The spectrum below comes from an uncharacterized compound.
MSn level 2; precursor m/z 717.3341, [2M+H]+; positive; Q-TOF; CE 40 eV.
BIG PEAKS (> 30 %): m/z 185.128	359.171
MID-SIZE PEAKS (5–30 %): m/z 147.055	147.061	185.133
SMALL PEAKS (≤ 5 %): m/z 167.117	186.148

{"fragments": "359.171 C18H23N4O4+, 185.128 C9H17N2O2+, 167.117 C9H15N2O+, 147.055 C8H7N2O+", "formula": "C18H22N4O4", "rdbe": "10", "groups": "amide, benzene ring, pyrrolidine, imidazole", "smiles": "CNC(=O)C12CCOCC1CN(C(=O)Cn1c(=O)[nH]c3ccccc31)C2"}
